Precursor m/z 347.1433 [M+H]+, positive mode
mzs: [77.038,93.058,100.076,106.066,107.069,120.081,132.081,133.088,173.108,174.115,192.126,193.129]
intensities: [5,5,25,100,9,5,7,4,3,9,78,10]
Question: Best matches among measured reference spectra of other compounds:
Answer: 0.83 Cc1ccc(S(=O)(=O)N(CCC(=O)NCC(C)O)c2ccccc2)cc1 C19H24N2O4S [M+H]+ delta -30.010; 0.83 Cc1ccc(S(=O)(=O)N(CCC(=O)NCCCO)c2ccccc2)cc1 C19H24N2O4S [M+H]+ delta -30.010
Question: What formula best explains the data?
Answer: C18H22N2O3S
Question: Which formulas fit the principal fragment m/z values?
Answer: 192.126 C11H16N2O+, 174.115 C11H14N2+, 132.081 C9H10N+, 120.081 C8H10N+, 106.066 C7H8N+, 100.076 C5H10NO+, 93.058 C6H7N+, 77.038 C6H5+
Question: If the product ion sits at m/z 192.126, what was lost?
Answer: C7H7O2S
Question: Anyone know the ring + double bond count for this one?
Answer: 9
Question: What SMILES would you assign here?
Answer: CC(=O)NCCCN(c1ccccc1)S(=O)(=O)c1cccc(C)c1
Question: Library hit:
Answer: N-[3-(N-phenyl-3-methylbenzenesulfonamido)propyl]acetamide
Question: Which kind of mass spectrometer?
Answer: Bruker timsTOF Pro 2
Question: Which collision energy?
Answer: stepped 20/40/60 eV
Question: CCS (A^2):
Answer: 172.6
